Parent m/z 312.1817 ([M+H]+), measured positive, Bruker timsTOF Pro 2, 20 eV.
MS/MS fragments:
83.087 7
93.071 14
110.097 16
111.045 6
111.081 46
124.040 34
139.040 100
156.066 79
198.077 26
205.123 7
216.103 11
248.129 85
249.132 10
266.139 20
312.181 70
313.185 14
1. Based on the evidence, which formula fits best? C16H25NO5
2. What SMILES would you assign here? CCOC1CC(CO)(NC(=O)c2ccc(COC)o2)C1(C)C
